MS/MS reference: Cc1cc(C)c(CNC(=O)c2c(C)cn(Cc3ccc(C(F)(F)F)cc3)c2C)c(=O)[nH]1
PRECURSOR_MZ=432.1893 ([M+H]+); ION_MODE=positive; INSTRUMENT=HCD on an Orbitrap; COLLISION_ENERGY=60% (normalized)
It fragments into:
data:
  107.0856: 25
  108.0809: 34  # C7H10N+
  119.0857: 43
  120.0445: 24  # C7H6NO+
  124.0758: 20  # C7H10NO+
  136.0758: 317  # C8H10NO+
  159.0418: 999  # C8H6F3+
  191.0671: 20
  280.0949: 315  # C15H13F3NO+
